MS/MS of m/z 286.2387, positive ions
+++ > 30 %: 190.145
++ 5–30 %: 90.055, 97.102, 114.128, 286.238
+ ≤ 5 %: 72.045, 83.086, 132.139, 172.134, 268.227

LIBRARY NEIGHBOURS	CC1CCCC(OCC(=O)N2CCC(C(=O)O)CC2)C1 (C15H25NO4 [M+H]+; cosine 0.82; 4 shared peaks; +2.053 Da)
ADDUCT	[M+H]+
NEUTRAL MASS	285.2304
FORMULA	C16H31NO3
GROUPS	amide, alcohol
SMILES	CC(C)CC(CO)N(C)C(=O)COC1CCCC(C)C1
INSTRUMENT	Bruker timsTOF Pro 2
COLLISION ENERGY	20/40/60 eV combined
